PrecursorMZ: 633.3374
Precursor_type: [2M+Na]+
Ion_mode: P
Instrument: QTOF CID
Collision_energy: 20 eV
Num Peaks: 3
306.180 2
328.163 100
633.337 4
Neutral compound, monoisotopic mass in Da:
305.1739
Which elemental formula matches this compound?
C16H23N3O3
Formula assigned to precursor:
C32H46N6NaO6+
Assigned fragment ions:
328.163 C16H23N3NaO3+
